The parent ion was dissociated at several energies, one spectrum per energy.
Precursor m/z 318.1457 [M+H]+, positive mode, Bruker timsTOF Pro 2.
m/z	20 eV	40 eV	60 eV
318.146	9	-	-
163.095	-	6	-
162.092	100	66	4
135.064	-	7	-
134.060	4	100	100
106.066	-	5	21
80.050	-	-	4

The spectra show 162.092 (C10H12NO+) as the strongest signal at low energy, with 134.060 (C8H8NO+) taking its place at high energy.
formula	C16H19N3O4
smiles	COCc1cc(C(=O)NC2CCCOC2c2ccncc2)no1
